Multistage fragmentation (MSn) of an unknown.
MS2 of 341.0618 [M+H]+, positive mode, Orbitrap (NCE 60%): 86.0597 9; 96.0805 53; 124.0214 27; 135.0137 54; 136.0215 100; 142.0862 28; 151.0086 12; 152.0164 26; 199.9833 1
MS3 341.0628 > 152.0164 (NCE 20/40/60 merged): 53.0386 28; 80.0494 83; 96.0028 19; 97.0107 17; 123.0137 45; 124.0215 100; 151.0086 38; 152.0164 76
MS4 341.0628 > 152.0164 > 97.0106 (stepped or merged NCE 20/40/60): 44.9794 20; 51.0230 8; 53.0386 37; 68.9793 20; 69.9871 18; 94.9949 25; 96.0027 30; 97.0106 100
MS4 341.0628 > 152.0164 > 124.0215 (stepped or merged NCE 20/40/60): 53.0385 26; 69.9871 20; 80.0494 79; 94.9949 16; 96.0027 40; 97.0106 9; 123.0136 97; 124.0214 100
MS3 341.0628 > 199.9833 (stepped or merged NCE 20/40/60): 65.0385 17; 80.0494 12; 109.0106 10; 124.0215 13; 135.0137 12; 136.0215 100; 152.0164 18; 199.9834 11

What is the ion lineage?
C14H17N2O4S2+ -(C7H11NO3S)-> C7H6NOS+ -(C2HNO)-> C5H5S+
C14H17N2O4S2+ -(C7H11NO3S)-> C7H6NOS+ -(CO)-> C6H6NS+
C14H17N2O4S2+ -(C7H11NO2)-> C7H6NO2S2+
Question: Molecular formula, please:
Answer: C14H16N2O4S2
Question: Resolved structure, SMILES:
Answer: CCC1C(C(=O)O)CCN1S(=O)(=O)c1cnc2ccsc2c1
